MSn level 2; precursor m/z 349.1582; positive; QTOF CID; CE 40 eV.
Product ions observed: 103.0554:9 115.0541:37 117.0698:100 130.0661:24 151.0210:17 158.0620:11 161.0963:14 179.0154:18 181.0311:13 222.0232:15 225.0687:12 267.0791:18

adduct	[M+H]+
formula	C18H24N2O3S
groups	amide; sulfonamide; benzene ring
name	2-[2-(cyclopent-2-en-1-yl)acetyl]-N,N-dimethyl-1,2,3,4-tetrahydroisoquinoline-5-sulfonamide
smiles	CN(C)S(=O)(=O)c1cccc2c1CCN(C(=O)CC1C=CCC1)C2
